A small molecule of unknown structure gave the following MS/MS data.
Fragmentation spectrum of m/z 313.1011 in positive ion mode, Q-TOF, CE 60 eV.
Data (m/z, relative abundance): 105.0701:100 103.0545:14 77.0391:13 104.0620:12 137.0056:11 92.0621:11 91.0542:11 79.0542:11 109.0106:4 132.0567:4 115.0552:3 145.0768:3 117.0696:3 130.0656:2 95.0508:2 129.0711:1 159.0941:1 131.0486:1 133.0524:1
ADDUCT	[M+H]+
FORMULA	C17H16N2O2S
SMILES	c1cccc(Cc2nnc(CSc3ccccc3O)o2)c1C
